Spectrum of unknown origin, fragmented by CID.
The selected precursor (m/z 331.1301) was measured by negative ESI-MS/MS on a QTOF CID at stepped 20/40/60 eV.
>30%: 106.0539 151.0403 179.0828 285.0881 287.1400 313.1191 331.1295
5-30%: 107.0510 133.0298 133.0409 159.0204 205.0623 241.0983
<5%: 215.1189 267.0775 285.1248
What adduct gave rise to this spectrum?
[M-H]-
Exact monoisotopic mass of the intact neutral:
332.1372
What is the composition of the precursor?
C17H19N2O5-
Interpreted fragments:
313.1191 C17H17N2O4-, 287.1400 C16H19N2O3-, 285.0881 C15H13N2O4-, 241.0983 C14H13N2O2-, 179.0828 C9H11N2O2-, 151.0403 C8H7O3-, 107.0510 C7H7O-, 106.0539 C6H6N2-
Can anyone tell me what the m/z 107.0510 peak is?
C7H7O-
Neutral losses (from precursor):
H2O (water) to 313.1191; CO2 (carbon dioxide) to 287.1400; C2H6O (ethanol) to 285.0881
What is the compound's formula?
C17H20N2O5
Compute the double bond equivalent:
9
List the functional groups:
carboxylic acid, amide, carbamate, benzene ring
Structure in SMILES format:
CCOC(=O)Nc1ccc(NC(=O)C2CC=CCC2C(=O)O)cc1
